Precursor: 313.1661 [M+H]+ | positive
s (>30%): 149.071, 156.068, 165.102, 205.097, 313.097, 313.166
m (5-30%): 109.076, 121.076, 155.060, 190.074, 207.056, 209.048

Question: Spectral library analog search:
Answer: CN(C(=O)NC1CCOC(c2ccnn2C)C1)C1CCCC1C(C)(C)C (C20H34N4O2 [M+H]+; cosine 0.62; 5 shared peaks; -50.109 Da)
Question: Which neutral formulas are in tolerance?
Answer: C17H20N4O2 (+0.6 ppm), C11H26Cl2N6 (-2.5 ppm), C14H24ClF3N2 (+2.6 ppm), C9H24N6O4S (+2.7 ppm), C16H24O6 (+4.9 ppm); 16 CHNOPSFCl formulas within 5 ppm
Question: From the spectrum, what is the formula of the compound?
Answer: C17H20N4O2
Question: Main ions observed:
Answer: 205.097 C11H13N2O2+, 165.102 C9H13N2O+, 156.068 C10H8N2+, 149.071 C8H9N2O+, 121.076 C7H9N2+
Question: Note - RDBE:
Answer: 10
Question: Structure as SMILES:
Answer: COc1cnc2c(c1)CCCN2C(=O)C1CC1c1ccnn1C
Question: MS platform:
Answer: Orbitrap ID-X
Question: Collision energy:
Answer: stepped or merged NCE 20/45/60
